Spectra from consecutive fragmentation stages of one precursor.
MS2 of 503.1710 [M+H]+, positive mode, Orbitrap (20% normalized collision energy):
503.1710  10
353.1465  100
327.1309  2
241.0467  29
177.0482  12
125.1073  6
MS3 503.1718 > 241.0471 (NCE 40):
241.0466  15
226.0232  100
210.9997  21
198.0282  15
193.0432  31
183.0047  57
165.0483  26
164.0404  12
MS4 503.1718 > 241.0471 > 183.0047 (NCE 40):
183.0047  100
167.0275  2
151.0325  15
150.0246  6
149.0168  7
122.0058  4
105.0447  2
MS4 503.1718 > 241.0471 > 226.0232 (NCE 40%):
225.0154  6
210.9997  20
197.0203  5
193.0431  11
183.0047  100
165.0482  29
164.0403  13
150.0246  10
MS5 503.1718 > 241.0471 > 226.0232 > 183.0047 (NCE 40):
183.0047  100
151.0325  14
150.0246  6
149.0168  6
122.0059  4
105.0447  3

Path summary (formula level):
C23H31N6OS3+ -(C13H18N4S)-> C10H13N2OS2+ -(C3H6O)-> C7H7N2S2+
C23H31N6OS3+ -(C13H18N4S)-> C10H13N2OS2+ -(CH3)-> C9H10N2OS2+ -(C2H3O)-> C7H7N2S2+
Formula	C23H30N6OS3
Class	Amino acids, peptides, and analogues
Smiles	CSc1cc(C)nc(SC)c1NC(=O)CN1CCN(CCSc2nc3ccccc3[nH]2)CC1
